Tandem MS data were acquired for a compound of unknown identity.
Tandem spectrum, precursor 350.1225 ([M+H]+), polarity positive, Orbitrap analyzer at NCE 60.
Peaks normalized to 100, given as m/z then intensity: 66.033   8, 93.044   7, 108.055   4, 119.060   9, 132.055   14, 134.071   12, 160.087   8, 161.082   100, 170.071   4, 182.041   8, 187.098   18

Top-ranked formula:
C16H14F3N5O
Structure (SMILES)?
Cc1cc(N2CC(Oc3ccnc(C(F)(F)F)c3)C2)n2nccc2n1
